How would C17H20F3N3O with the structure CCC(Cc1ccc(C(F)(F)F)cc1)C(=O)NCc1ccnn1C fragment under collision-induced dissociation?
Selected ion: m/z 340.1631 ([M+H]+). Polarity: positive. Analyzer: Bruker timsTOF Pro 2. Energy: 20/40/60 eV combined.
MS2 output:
* 83.061 = 97
* 95.061 = 833
* 131.042 = 104
* 159.043 = 265
* 166.098 = 47
* 181.083 = 372
* 213.083 = 91
* 221.090 = 57
* 291.129 = 50
* 300.152 = 622
* 320.158 = 398
* 340.164 = 1000
Ion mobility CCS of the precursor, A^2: 168.8
